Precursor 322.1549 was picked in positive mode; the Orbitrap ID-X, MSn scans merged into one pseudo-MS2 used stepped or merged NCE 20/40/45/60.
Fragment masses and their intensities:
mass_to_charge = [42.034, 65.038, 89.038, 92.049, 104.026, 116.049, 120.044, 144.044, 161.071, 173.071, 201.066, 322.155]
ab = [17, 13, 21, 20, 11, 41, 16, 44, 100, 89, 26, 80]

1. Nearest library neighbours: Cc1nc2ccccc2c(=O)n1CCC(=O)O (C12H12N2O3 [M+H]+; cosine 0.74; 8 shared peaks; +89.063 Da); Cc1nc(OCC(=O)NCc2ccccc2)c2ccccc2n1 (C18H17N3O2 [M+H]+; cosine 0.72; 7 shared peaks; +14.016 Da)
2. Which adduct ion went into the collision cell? [M+H]+
3. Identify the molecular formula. C19H19N3O2
4. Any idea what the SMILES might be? CCc1ccccc1NC(=O)COc1nc(C)nc2ccccc12
